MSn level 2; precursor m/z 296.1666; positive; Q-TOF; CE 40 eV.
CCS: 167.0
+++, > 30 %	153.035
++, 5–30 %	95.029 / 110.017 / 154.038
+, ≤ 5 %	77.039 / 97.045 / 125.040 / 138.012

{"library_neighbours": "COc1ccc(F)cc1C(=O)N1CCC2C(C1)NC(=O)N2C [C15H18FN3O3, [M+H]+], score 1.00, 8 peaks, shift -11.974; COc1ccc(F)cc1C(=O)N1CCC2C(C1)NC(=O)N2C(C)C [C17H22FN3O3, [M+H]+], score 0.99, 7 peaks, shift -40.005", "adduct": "[M+H]+", "neutral_mass": "295.1584", "formula": "C16H22FNO3", "fragments": "153.035 C8H6FO2+, 110.017 C6H3FO+, 95.029 C6H4F+", "groups": "amide, methoxy, benzene ring, aryl fluoride", "smiles": "CCC(NC(=O)c1cc(F)ccc1OC)C1CCOCC1"}
